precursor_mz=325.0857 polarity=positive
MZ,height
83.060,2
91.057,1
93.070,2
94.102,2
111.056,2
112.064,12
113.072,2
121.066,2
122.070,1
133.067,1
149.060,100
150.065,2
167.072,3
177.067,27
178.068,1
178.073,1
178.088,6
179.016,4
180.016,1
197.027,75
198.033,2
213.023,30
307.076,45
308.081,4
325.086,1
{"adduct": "[M+H]+", "candidate_formulas": "C14H13F5O3 (-0.2 ppm), C14H16N2O5S (+1.3 ppm), C7H16F3N4O5P (-8.1 ppm); 86 CHNOPSFCl formulas within 10 ppm", "formula": "C14H16N2O5S", "precursor_ion": "C14H17N2O5S+", "fragments": "307.076 C14H15N2O4S+, 213.023 C9H9O4S+, 197.027 C9H9O3S+, 179.016 C9H7O2S+, 149.060 C9H9O2+, 112.064 C5H8N2O+", "neutral_losses": "H2O (water) to 307.076", "groups": "carboxylic acid, sulfonamide, benzene ring", "smiles": "CCc1oncc1NS(=O)(=O)c1cc(C)c(C)c(C(=O)O)c1", "instrument": "Bruker timsTOF Pro 2", "collision_energy": "20 eV", "ccs": "173.5"}
